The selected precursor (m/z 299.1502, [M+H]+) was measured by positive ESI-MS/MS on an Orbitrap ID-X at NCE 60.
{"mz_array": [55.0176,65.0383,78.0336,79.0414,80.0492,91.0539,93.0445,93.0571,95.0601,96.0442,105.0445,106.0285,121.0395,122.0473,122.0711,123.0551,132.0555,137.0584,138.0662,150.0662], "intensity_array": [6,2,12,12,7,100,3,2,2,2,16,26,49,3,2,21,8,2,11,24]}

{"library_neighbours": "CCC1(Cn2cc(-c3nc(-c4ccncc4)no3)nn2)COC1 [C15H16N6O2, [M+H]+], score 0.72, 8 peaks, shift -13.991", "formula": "C16H18N4O2", "diagnostic_ions": "91.0539 = benzyl/tropylium", "groups": "amide, benzene ring, pyridine", "smiles": "n1ccc(C(=O)NNCCC(=O)NCc2ccccc2)cc1", "name": "Nialamide"}
